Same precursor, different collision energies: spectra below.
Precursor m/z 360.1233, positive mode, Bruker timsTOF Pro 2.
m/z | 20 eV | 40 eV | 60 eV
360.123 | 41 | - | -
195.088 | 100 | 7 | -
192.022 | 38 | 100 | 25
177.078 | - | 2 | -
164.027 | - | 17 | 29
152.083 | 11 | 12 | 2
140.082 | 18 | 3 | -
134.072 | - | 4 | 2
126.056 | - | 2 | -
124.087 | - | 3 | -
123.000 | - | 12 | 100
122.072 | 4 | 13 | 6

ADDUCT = [M+H]+
FRAGMENTS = 195.088 C8H11N4O2+; 192.022 C10H7ClNO+; 164.027 C9H7ClN+; 152.083 C7H10N3O+; 140.082 C6H10N3O+; 122.072 C6H8N3+
FORMULA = C17H18ClN5O2
SMILES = C1CC(CNC(=O)c2c(Cl)c3ccccc3n2C)C(c2ncn[nH]2)O1
